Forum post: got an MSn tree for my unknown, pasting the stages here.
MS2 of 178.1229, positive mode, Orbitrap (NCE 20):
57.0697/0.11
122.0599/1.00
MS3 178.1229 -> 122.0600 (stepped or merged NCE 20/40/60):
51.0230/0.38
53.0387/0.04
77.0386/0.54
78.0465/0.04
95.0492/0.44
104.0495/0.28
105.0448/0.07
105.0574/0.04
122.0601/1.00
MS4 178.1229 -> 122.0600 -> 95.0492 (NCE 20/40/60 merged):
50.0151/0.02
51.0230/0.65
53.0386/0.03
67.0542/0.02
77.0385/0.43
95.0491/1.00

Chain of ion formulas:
C11H16NO+ -(C4H8)-> C7H8NO+ -(CHN)-> C6H7O+
Adduct	[M+H]+
Formula	C11H15NO
Smiles	CC(C)(C)[N+]([O-])=Cc1ccccc1
Name	n-tert-butyl-alpha-phenylnitrone
